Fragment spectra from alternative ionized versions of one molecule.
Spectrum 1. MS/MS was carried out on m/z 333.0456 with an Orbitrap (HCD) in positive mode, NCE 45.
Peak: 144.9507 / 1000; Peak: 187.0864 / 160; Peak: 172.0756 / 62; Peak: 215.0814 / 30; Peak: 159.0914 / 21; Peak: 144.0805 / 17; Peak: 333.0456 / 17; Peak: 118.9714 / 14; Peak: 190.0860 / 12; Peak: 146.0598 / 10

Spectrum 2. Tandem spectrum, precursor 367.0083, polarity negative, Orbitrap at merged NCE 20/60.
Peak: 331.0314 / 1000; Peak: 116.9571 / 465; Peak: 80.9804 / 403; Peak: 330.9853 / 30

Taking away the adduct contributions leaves 332.0383 from 333.0456 as [M+H]+, 332.0389 from 367.0083 as [M+Cl]-.
- Based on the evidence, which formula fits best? C16H13ClN2O2S
- MS2 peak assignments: from the [M+H]+ precursor, 187.0864 C11H11N2O+, 172.0756 C11H10NO+, 144.9507 C5H2ClOS+
- Give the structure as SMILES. c1(C)ccc(NC(=O)c2ccc(Cl)s2)cc1-c1nc(C)co1
